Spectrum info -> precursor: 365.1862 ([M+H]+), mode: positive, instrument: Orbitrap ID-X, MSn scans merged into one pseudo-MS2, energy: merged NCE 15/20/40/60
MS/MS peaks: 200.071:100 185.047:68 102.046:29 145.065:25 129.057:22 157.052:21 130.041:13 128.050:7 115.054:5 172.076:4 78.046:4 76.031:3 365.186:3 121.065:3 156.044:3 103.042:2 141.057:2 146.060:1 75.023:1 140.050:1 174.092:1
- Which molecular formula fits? C22H24N2O3
- Main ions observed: 200.071 C12H10NO2+; 185.047 C11H7NO2+; 157.052 C10H7NO+; 145.065 C10H9O+; 130.041 C9H6O+; 129.057 C9H7N+; 128.050 C9H6N+; 102.046 C8H6+
- In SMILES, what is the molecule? [nH]1cc(C=CC(=O)NCCc2ccccc2OCC)c2cccc(OC)c12
